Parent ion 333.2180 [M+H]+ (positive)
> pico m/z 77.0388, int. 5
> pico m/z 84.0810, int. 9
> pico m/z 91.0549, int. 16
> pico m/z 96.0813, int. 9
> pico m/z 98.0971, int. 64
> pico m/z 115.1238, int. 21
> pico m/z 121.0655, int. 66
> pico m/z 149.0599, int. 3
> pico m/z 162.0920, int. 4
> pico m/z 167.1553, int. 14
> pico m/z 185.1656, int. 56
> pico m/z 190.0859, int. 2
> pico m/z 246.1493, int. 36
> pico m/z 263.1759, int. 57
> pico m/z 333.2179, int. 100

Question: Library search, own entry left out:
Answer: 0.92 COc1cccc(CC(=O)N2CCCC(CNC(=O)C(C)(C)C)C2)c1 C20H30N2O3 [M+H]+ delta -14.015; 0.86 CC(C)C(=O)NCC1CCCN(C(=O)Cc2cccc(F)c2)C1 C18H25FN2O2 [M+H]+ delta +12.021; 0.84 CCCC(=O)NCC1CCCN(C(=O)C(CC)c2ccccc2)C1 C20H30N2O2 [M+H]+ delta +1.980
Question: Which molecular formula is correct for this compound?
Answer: C19H28N2O3
Question: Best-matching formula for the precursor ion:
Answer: C19H29N2O3+
Question: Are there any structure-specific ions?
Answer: 91.0549 = benzyl/tropylium, 84.0810 = tetrahydropyridinium (piperidine type), 77.0388 = phenyl
Question: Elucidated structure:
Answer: COc1cccc(CC(=O)N2CCCC(CNC(=O)C(C)C)C2)c1
Question: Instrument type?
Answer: Bruker timsTOF Pro 2
Question: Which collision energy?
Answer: 20/40/60 eV combined
Question: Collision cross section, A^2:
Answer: 180.2
